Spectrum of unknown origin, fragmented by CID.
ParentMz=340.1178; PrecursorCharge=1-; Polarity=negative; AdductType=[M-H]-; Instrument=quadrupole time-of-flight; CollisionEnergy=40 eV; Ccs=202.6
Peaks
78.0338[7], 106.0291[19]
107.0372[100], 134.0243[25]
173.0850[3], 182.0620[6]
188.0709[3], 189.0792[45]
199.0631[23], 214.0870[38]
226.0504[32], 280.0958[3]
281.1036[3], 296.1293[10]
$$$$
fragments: 296.1293 C18H18NO3-; 226.0504 C13H8NO3-; 214.0870 C13H12NO2-; 134.0243 C7H4NO2-; 106.0291 C6H4NO-
neutral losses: CO2 (carbon dioxide) to 296.1293
formula: C19H19NO5
smiles: c1cc(NC(=O)C2(C(=O)O)CC2C)ccc1Oc1ccccc1OC
